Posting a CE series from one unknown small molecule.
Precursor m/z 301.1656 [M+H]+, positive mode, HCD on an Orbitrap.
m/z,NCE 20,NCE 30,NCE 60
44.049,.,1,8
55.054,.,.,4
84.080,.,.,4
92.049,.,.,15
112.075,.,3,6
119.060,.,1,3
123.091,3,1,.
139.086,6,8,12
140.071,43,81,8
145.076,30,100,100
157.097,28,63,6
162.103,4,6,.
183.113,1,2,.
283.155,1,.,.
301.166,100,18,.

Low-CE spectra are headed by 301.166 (C16H21N4O2+); high-CE spectra are headed by 145.076 (C9H9N2+).
FRAGMENTS	157.097 C7H13N2O2+; 145.076 C9H9N2+; 140.071 C7H10NO2+; 139.086 C7H11N2O+; 92.049 C6H6N+
FORMULA	C16H20N4O2
SMILES	CC(NC(=O)C1CCN(C)C(=O)C1)c1nc2ccccc2[nH]1
